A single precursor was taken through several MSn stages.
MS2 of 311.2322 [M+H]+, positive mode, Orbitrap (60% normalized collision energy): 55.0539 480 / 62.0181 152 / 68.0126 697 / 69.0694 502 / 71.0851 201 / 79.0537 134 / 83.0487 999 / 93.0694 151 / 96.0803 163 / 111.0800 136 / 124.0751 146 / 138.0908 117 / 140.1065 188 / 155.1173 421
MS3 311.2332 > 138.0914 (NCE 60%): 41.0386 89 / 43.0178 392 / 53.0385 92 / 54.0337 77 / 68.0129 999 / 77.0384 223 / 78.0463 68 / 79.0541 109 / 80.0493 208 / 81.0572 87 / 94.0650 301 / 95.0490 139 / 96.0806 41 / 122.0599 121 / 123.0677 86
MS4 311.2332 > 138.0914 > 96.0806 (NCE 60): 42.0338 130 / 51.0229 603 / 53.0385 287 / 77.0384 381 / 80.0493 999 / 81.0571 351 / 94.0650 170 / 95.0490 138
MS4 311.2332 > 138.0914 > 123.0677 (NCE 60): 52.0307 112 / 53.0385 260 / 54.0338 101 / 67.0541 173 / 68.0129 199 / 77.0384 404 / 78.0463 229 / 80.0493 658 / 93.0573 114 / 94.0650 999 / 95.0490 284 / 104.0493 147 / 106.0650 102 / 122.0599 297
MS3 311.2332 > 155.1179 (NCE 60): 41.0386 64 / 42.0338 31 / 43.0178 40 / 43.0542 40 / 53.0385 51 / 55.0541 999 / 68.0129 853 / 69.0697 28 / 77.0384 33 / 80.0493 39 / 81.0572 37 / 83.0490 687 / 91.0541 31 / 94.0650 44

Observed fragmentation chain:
C17H31N2O3+ -(C9H19NO2)-> C8H12NO+ -(C2H2O)-> C6H10N+
C17H31N2O3+ -(C9H19NO2)-> C8H12NO+ -(CH3)-> C7H9NO+
C17H31N2O3+ -(C9H16O2)-> C8H15N2O+
What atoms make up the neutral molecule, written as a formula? C17H30N2O3. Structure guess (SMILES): CCCCCC(O)CCC(=O)NNC1=CC(=O)CC(C)(C)C1.
